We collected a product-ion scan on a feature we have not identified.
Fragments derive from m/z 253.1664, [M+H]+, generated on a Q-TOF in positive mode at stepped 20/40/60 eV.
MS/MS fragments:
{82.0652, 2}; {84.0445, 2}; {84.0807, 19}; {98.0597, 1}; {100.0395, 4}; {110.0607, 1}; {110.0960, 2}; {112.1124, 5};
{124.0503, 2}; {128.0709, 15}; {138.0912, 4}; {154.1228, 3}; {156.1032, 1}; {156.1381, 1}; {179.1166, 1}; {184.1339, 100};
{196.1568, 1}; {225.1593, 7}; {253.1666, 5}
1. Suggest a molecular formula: C12H20N4O2
2. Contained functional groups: amide, piperidine
3. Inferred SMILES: CCOC1CCN(C(=O)CCn2ccnn2)CC1
